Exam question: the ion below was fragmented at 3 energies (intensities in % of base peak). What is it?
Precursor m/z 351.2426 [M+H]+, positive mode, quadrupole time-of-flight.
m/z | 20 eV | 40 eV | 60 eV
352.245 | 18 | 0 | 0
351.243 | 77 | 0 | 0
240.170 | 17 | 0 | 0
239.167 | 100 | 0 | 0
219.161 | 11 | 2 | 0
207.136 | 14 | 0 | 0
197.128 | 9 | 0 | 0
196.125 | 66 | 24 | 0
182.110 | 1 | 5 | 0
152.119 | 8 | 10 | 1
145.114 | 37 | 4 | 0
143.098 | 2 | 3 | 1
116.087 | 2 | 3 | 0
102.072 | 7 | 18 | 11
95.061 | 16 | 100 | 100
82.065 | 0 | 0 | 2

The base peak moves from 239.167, C12H20FN4+, at the lowest energy to 95.061, C5H7N2+, at the highest.
Determine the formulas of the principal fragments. 239.167 C12H20FN4+, 219.161 C12H19N4+, 207.136 C9H15N6+, 196.125 C10H15FN3+, 152.119 C8H14N3+, 145.114 C7H14FN2+, 102.072 C5H9FN+, 95.061 C5H7N2+. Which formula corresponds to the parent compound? C16H27FN8. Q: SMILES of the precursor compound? CCCn1nnnc1CN(C)CC1CC(F)CN1Cc1ccnn1C.
